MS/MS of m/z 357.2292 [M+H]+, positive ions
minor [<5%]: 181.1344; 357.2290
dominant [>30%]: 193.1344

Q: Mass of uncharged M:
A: 356.2212
Q: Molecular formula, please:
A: C20H28N4O2
Q: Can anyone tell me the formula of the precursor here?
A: C20H29N4O2+
Q: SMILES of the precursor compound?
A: C1CCC(CNCCc2cccc(C(N)=O)c2)C(c2ccnn2CC)O1
Q: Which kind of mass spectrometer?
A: Bruker timsTOF Pro 2
Q: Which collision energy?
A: 20 eV
Q: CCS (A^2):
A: 189.5
